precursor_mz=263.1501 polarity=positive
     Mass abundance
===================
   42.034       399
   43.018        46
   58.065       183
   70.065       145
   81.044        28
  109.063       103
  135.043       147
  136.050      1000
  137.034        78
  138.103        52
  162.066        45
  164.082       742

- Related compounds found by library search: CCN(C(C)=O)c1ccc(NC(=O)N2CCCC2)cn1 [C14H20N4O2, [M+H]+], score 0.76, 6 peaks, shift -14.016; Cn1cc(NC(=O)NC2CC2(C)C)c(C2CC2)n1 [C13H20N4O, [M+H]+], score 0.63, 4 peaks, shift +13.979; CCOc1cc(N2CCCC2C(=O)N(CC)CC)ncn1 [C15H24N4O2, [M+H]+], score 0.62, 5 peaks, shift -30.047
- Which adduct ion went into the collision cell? [M+H]+
- Give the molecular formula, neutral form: C13H18N4O2
- Can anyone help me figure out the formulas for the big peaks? 164.082 C8H10N3O+; 138.103 C7H12N3+; 136.050 C6H6N3O+; 135.043 C6H5N3O+; 109.063 C5H7N3+; 70.065 C4H8N+; 58.065 C3H8N+; 42.034 C2H4N+
- Moieties: amide, urea, pyridine
- Resolved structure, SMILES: CCN(C(C)=O)c1ccc(NC(=O)NC2CC2)cn1
- Instrument: Orbitrap ID-X
- CE: NCE 60
